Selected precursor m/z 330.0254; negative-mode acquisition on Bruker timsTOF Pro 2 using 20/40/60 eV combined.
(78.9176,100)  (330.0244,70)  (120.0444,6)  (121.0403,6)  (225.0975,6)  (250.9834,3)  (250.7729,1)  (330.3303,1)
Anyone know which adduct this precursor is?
[M-H]-
Deduce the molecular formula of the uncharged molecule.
C15H14BrN3O
Fragment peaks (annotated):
121.0403 C6H5N2O-, 120.0444 C7H6NO-, 78.9176 Br-
Any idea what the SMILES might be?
O=C(NC(c1cncc(Br)c1)C1CC1)c1ccncc1
